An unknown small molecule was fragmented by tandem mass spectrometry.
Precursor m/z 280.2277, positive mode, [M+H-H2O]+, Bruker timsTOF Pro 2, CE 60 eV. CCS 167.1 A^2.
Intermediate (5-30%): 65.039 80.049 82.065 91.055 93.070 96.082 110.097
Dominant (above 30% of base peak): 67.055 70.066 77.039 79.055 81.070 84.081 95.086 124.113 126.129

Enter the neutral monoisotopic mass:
297.2304
Formula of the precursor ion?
C17H30NO2+
Key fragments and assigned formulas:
95.086 C7H11+; 81.070 C6H9+; 79.055 C6H7+; 70.066 C4H8N+; 67.055 C5H7+
Peak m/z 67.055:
C5H7+
Interpret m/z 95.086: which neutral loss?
C10H19NO2
Elemental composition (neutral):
C17H31NO3
Q: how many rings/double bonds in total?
3
Predicted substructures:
amide; alcohol; methoxy
Molecular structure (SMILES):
COCCC1CCCCN(C(=O)CC2(O)CCCCC2)C1
